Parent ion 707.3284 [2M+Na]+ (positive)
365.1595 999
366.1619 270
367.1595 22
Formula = C18H22N4O3
Instrument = Bruker timsTOF Pro 2
Collision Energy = stepped 20/40/60 eV
Ccs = 263.6
